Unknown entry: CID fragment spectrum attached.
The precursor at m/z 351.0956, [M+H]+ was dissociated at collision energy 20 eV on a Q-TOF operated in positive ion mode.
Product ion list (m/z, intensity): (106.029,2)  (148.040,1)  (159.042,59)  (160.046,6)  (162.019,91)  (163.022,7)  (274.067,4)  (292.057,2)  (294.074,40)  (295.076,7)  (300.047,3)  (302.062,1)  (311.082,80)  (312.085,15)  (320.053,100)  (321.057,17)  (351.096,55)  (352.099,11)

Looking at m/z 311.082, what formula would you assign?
C17H12FN2O3+
Molecular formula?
C17H13F3N2O3
Functional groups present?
amide; benzene ring; furan; trifluoromethyl
SMILES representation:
o1cnc(C(=O)N(C)Cc2cccc(C(F)(F)F)c2)c1-c1ccco1
